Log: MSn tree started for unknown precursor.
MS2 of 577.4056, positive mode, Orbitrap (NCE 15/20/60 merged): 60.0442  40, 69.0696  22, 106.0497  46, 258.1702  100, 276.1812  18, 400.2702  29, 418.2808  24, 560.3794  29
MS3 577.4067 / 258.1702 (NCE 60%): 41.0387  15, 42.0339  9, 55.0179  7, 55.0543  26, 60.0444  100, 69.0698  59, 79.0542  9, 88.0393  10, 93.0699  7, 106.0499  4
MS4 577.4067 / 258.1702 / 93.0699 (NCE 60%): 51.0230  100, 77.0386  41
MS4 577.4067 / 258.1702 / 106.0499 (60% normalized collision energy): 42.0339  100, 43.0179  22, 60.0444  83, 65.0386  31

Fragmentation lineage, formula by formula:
C29H57N2O9+, minus C16H33NO5 gives C13H24NO4+, minus C6H15NO4 gives C7H9+
C29H57N2O9+, minus C16H33NO5 gives C13H24NO4+, minus C10H16O gives C3H8NO3+
{"adduct": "[M+NH4]+", "formula": "C29H53NO9", "class": "Carboxylic acids and derivatives / Amino acids, peptides, and analogues", "smiles": "CC(C)CCCCC(CC(=O)NC(CO)C(=O)O)OC(=O)CC(CCC(C)C)OC(=O)CC(O)CCC(C)C"}
